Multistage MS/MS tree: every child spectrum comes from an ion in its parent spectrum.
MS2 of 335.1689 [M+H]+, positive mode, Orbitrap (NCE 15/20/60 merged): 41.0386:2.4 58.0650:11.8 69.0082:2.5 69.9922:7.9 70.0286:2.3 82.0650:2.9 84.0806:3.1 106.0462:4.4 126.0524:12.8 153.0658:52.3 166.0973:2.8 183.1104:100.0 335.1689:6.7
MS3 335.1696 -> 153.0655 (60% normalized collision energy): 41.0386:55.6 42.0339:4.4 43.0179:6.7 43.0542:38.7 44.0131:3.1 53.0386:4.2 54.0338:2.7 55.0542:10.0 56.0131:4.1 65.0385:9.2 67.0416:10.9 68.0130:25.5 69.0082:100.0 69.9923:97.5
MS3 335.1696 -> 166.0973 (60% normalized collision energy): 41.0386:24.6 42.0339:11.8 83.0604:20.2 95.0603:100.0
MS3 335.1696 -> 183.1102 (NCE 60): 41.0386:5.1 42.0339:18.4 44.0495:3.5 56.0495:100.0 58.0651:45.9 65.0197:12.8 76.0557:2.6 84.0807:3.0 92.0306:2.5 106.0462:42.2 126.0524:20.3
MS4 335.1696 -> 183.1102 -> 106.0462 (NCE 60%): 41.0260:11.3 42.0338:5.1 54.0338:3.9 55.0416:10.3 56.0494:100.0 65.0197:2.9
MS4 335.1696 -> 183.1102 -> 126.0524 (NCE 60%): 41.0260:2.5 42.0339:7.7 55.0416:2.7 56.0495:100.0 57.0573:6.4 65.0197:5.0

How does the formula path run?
C14H22F3N4O2+ -(C7H13F3N2)-> C7H9N2O2+
C14H22F3N4O2+ -(C6H10F3NO)-> C8H12N3O+
C14H22F3N4O2+ -(C7H8N2O2)-> C7H14F3N2+ -(C3H8FN)-> C4H6F2N+
C14H22F3N4O2+ -(C7H8N2O2)-> C7H14F3N2+ -(C3H7N)-> C4H7F3N+
FORMULA	C14H21F3N4O2
SMILES	CC(C)c1cc(NC(=O)N2CCN(CC(F)(F)F)C(C)C2)no1
